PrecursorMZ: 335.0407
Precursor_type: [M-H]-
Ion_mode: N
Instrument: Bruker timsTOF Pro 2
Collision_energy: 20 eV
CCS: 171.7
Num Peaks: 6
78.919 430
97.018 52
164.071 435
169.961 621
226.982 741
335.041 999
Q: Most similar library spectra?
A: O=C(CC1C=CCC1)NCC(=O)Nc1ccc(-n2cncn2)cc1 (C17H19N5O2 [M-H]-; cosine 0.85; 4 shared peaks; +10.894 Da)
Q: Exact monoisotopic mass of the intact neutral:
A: 336.0473
Q: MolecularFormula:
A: C15H17BrN2O2
Q: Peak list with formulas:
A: 226.982 C8H8BrN2O-, 169.961 C6H5BrN-, 164.071 C9H10NO2-
Q: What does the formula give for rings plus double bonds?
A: 8
Q: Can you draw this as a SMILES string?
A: O=C(CC1C=CCC1)NCC(=O)Nc1ccccc1Br
